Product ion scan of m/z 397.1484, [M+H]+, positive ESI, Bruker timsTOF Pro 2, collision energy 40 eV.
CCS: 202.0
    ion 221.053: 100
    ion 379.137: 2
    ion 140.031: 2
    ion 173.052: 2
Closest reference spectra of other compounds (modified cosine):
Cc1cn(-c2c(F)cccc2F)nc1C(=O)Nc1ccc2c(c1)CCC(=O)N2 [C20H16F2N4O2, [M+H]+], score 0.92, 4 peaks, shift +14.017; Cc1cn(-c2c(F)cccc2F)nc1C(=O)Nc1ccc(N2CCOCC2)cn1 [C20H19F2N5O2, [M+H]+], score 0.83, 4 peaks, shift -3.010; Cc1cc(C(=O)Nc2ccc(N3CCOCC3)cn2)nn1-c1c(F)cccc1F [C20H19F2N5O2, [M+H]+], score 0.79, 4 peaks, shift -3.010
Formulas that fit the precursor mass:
C10H23F3N6O5S (+2.1 ppm), C21H18F2N4O2 (+3.4 ppm), C15H23ClF2N4O4 (+8.9 ppm); 146 CHNOPSFCl formulas within 10 ppm
From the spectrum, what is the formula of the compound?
C21H18F2N4O2
Major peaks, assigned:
221.053 C11H7F2N2O+
Compound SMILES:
N1(C)CCc2ccc(NC(=O)c3nn(-c4c(F)cccc4F)cc3C)cc2C1=O
